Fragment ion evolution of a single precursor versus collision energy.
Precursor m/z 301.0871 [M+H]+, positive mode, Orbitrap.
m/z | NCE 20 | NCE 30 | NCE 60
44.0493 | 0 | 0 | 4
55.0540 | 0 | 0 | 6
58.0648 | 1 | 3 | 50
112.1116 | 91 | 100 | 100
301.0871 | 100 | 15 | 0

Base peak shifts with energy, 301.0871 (C14H19Cl2N2O+) first, then 112.1116 (C7H14N+) at the top of the ramp.
Which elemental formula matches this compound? C14H18Cl2N2O. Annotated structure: O=C(CN1CCCCCC1)Nc1cc(Cl)cc(Cl)c1.
